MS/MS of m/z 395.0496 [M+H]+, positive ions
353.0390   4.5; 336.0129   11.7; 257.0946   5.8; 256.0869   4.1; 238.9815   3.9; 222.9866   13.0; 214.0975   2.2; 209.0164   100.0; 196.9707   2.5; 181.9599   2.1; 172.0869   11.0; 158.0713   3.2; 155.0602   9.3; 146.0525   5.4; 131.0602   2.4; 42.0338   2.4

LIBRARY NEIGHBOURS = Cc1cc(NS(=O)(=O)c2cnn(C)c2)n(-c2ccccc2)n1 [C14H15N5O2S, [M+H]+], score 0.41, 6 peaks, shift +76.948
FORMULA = C19H15BrN4O
NEUTRAL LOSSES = C2H2O (ketene) to 353.0390
SMILES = CC(=O)N1N=C(c2ccc(Br)cc2)CC1c1ccc2nccnc2c1
INSTRUMENT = Orbitrap ID-X
COLLISION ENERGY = 45% (normalized)
